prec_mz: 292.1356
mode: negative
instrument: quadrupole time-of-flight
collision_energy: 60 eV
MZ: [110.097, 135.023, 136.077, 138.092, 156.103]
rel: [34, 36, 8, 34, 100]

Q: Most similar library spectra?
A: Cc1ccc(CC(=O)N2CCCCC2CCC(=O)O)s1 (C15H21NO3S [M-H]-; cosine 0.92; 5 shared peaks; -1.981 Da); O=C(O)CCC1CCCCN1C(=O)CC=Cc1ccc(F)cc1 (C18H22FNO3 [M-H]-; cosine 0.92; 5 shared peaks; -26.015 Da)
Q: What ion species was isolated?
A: [M-H]-
Q: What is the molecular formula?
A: C16H20FNO3
Q: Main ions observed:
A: 156.103 C8H14NO2-, 138.092 C8H12NO-, 136.077 C8H10NO-, 110.097 C7H12N-
Q: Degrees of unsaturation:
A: 7
Q: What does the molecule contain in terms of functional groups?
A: carboxylic acid; amide; benzene ring; piperidine; aryl fluoride
Q: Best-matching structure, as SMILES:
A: O=C(O)CCC1CCCCN1C(=O)Cc1ccc(F)cc1
